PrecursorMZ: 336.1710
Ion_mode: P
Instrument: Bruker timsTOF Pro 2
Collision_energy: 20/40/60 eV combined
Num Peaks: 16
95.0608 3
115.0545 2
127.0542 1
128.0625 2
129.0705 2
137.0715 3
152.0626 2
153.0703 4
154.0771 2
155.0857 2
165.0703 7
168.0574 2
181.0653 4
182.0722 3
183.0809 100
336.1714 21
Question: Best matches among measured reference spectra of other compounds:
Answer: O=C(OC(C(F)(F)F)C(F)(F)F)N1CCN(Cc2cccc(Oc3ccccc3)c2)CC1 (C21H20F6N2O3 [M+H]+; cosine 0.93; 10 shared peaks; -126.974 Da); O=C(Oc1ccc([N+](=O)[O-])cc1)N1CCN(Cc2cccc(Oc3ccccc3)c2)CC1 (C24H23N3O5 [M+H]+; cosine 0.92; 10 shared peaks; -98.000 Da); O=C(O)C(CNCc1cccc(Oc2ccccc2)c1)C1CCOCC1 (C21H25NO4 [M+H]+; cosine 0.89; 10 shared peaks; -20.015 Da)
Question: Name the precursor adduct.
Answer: [M+H]+
Question: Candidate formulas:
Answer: C20H21N3O2 (+1.0 ppm), C12H26ClN7S (-6.5 ppm), C16H17N9 (+9.0 ppm), C15H19F2N7 (-9.8 ppm); 37 CHNOPSFCl formulas within 10 ppm
Question: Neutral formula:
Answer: C20H21N3O2
Question: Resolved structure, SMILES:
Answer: Cn1cc(CCC(=O)NCc2ccc(-c3ccc(O)cc3)cc2)cn1
